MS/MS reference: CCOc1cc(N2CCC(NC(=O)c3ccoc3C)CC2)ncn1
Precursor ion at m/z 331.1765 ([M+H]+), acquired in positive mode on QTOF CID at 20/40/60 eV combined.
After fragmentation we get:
dominant (> 30 %) | 109.0286 [C6H5O2+] 331.1770 [C17H23N4O3+]
intermediate (5–30 %) | 124.0508 [C5H6N3O+] 178.0981 [C9H12N3O+] 206.1290 [C11H16N3O+]
minor (≤ 5 %) | 84.0806 [C5H10N+] 150.0663 [C7H8N3O+] 152.0822 [C7H10N3O+] 303.1446 [C15H19N4O3+]
CCS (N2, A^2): 185.8
